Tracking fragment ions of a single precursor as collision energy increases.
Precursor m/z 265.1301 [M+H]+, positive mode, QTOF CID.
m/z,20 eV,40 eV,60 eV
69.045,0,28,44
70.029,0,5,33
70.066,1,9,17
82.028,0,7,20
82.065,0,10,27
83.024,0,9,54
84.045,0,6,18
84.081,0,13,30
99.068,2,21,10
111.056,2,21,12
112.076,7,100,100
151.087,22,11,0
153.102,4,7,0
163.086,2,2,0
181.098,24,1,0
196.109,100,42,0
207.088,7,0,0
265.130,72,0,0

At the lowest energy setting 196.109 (C9H14N3O2+) is the base peak; at the highest, 112.076 (C6H10NO+) is.
fragments	196.109 C9H14N3O2+, 181.098 C9H13N2O2+, 151.087 C8H11N2O+, 112.076 C6H10NO+, 111.056 C5H7N2O+, 84.081 C5H10N+, 84.045 C4H6NO+, 83.024 C3H3N2O+
formula	C12H16N4O3
smiles	Cc1noc(C2CN(Cc3ccon3)CC(C)O2)n1
